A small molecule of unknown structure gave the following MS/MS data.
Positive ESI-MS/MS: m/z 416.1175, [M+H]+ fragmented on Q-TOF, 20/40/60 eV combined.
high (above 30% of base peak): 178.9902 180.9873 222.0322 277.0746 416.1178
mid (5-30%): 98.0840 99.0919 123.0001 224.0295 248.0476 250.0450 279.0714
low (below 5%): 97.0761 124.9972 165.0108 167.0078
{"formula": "C21H19ClFN3O3", "smiles": "O=C(CN1CCN(C(=O)c2cc3cc(Cl)ccc3o2)CC1)Nc1cccc(F)c1"}
